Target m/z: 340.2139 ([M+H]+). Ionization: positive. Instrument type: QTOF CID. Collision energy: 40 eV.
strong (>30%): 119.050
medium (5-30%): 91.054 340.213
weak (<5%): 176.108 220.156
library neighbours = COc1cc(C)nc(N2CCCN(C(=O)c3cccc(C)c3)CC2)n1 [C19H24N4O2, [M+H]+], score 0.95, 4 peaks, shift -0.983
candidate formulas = C16H34FNOS2 (+0.1 ppm), C19H25N5O (+2.1 ppm), C11H29N7O3S (+4.0 ppm), C15H31ClFN3O2 (-6.7 ppm), C17H35Cl2NO (-8.7 ppm); 21 CHNOPSFCl formulas within 10 ppm
formula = C19H25N5O
fragments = 119.050 C8H7O+, 91.054 C7H7+
groups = amide; benzene ring; pyrimidine
smiles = N(C)(C)c1nccc(N2CCCN(C(=O)c3cccc(C)c3)CC2)n1
name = N,N-dimethyl-4-[4-(3-methylbenzoyl)-1,4-diazepan-1-yl]pyrimidin-2-amine
